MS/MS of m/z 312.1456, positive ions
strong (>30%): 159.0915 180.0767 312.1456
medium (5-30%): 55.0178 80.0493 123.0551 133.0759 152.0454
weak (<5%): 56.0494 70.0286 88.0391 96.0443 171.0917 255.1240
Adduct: [M+H]+. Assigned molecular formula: C16H17N5O2. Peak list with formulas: 180.0767 C8H10N3O2+; 159.0915 C10H11N2+; 152.0454 C6H6N3O2+; 133.0759 C8H9N2+; 56.0494 C3H6N+. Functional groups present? benzene ring, imidazole, pyrimidine. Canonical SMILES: Cc1nc2ccccc2n1C1CN(c2cc(=O)n(C)c(=O)[nH]2)C1. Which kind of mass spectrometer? Orbitrap ID-X. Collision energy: NCE 30.
